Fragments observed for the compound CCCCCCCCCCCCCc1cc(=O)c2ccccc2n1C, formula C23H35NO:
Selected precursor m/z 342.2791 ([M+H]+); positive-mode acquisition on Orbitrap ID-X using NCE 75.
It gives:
strong (>30%): 173.0837 [C11H11NO+] 186.0915 [C12H12NO+]
medium (5-30%): 158.0600 [C10H8NO+] 132.0568 131.0491 172.0759 [C11H10NO+] 144.0808 [C10H10N+] 159.0677 [C10H9NO+] 130.0651 [C9H8N+] 200.1070 [C13H14NO+]
weak (<5%): 104.0619 174.0908 [C11H12NO+]
